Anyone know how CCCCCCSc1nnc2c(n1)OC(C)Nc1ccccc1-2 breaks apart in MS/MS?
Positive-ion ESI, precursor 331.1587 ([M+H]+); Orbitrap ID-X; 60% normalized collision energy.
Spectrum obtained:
abundant (> 30 %): 129.0571 / 146.0598
less abundant (5–30 %): 102.0118 / 130.0649 / 145.0758 / 168.0680 / 173.0708 / 229.0541 [C11H9N4S+]
